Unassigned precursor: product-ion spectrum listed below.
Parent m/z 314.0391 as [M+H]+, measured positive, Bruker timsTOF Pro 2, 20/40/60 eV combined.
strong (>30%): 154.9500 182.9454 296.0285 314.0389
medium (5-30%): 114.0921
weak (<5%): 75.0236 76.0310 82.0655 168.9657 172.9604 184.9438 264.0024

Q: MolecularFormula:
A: C13H16BrNO3
Q: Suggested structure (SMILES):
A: COC1CC(CO)N(C(=O)c2cccc(Br)c2)C1
